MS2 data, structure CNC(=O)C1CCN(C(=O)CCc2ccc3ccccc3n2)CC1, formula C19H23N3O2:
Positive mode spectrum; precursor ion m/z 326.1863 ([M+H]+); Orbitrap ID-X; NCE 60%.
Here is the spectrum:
128.0495 45 C9H6N+
142.0652 21 C10H8N+
146.0600 80 C9H8NO+
156.0807 999 C11H10N+
160.0757 37
184.0758 530 C12H10NO+
